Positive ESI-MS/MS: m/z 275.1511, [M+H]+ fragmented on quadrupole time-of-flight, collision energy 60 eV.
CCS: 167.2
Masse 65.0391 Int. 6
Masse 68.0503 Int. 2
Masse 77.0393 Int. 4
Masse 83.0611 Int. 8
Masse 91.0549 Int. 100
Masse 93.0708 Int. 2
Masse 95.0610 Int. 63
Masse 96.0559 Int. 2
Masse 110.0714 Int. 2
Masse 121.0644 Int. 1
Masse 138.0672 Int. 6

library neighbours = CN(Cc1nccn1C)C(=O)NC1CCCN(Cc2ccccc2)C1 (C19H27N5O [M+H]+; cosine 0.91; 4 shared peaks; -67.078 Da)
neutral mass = 274.1430
formula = C14H18N4O2
fragments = 138.0672 C6H8N3O+; 95.0610 C5H7N2+; 91.0549 C7H7+; 83.0611 C4H7N2+; 77.0393 C6H5+; 65.0391 C5H5+
smiles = COc1ccccc1CNC(=O)NCc1ccnn1C
